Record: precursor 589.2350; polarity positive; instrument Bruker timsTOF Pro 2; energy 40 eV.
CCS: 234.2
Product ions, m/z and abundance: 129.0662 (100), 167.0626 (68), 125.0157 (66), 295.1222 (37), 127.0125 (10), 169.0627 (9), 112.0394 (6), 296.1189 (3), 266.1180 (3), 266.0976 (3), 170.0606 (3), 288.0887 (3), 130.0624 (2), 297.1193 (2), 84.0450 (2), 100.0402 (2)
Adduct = [2M+H]+
Formula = C15H19ClN2O2
Fragments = 167.0626 C10H12Cl+; 129.0662 C5H9N2O2+; 125.0157 C7H6Cl+
Diagnostic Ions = 125.0157 = chlorobenzyl
Smiles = CC(C)C(NC(=O)C1CNC(=O)C1)c1ccccc1Cl
Name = N-[1-(2-chlorophenyl)-2-methylpropyl]-5-oxopyrrolidine-3-carboxamide
